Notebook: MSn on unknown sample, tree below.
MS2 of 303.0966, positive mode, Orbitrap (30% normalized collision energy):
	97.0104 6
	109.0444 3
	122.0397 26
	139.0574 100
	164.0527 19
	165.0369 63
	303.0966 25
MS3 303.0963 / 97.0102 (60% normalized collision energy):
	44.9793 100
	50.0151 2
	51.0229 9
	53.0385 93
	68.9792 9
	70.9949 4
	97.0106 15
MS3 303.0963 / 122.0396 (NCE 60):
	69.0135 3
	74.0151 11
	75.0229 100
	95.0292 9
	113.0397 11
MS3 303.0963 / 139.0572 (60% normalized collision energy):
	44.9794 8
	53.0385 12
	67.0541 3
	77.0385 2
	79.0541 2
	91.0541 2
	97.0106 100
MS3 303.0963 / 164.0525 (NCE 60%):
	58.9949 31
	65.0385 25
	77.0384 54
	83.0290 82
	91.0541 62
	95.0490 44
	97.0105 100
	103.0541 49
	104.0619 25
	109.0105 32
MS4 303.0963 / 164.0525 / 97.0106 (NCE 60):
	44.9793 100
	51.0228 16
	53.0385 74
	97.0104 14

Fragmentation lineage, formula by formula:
C16H16FN2OS+, minus C11H11FN2O gives C5H5S+
C16H16FN2OS+, minus C9H11NOS gives C7H5FN+
C16H16FN2OS+, minus C8H5FN2O gives C8H11S+
C16H16FN2OS+, minus C7H6FNO gives C9H10NS+, minus C4H5N gives C5H5S+
Adduct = [M+H]+
Formula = C16H15FN2OS
Smiles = O=C(NN=Cc1cccc(F)c1)c1csc2c1CCCC2
